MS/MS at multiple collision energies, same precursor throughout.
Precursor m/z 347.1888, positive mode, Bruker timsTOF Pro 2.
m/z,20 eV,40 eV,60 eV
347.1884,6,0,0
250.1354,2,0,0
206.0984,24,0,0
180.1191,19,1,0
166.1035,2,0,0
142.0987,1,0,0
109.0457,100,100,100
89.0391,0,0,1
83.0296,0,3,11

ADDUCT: [M+H]+
FRAGMENTS: 206.0984 C12H13FNO+; 180.1191 C11H15FN+; 109.0457 C7H6F+
FORMULA: C18H23FN4O2
SMILES: CCC(NC(=O)N(Cc1ccccc1F)C1CCC1)c1noc(C)n1
NAME: 1-cyclobutyl-1-[(2-fluorophenyl)methyl]-3-[1-(5-methyl-1,2,4-oxadiazol-3-yl)propyl]urea
